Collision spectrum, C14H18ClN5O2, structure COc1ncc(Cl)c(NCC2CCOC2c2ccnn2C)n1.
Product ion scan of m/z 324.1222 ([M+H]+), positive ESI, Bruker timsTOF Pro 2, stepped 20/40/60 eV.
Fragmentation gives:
BIG PEAKS, over 30%:
143.0013	153.1028	172.0278
MID-SIZE PEAKS, 5 to 30%:
95.0608	122.0842	123.0919	135.0920	165.1027	324.1228
SMALL PEAKS, up to 5%:
73.9795	83.0495	87.9950	94.0653	115.0060	121.0762	129.0218	136.0507	160.0272
